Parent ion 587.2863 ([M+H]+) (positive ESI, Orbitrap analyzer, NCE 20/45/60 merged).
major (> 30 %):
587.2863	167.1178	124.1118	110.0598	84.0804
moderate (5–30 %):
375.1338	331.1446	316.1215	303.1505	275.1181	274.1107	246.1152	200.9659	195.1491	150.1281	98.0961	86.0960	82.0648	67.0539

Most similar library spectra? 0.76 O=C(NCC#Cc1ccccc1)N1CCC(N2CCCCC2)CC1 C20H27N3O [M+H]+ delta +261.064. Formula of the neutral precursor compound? C33H38N4O6. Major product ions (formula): 331.1446 C21H19N2O2+, 195.1491 C11H19N2O+, 167.1178 C9H15N2O+, 124.1118 C8H14N+, 110.0598 C6H8NO+, 86.0960 C5H12N+, 84.0804 C5H10N+, 67.0539 C5H7+. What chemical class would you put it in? Camptothecins. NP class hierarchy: Alkaloids > Tryptophan alkaloids. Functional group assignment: lactone, alcohol, tertiary amine, carbamate, benzene ring, pyridine, piperidine. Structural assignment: CCc1c2c(nc3ccc(OC(=O)N4CCC(N5CCCCC5)CC4)cc13)-c1cc3c(c(=O)n1C2)COC(=O)C3(O)CC. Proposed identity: irinotecan. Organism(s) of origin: Taiwanofungus camphoratus, Glycyrrhiza glabra.
